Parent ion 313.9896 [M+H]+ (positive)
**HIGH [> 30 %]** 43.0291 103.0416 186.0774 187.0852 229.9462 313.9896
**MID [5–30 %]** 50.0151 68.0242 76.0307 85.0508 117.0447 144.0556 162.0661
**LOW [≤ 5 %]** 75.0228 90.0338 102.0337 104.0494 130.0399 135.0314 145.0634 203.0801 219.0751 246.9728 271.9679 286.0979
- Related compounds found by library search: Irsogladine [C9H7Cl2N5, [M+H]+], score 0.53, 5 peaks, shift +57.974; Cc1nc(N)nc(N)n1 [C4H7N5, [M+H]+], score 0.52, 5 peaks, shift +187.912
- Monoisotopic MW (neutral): 312.9824
- Formula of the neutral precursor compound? C9H8IN5
- Major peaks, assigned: 187.0852 C9H9N5+; 186.0774 C9H8N5+; 76.0307 C6H4+
- Compound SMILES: Nc1nc(N)nc(-c2ccc(I)cc2)n1
- Name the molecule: 6-(4-iodophenyl)-1,3,5-triazine-2,4-diamine
- MS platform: Orbitrap ID-X, MSn scans merged into one pseudo-MS2
- Collision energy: stepped or merged NCE 20/40/45/60
